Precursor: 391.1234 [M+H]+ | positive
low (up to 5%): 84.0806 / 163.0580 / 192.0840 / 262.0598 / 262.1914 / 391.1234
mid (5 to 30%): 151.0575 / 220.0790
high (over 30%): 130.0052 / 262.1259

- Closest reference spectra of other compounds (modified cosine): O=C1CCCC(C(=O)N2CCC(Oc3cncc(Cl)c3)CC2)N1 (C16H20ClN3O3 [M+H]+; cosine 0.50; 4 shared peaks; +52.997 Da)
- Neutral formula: C20H23ClN2O2S
- Identify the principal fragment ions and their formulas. 262.1259 C15H20NOS+; 220.0790 C12H14NOS+; 151.0575 C9H11S+; 130.0052 C5H5ClNO+
- Structure, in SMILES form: O=C(N1CCC(Oc2ccncc2Cl)CC1)C1(c2cccs2)CCCC1
- Instrument: Orbitrap ID-X
- Collision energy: NCE 15
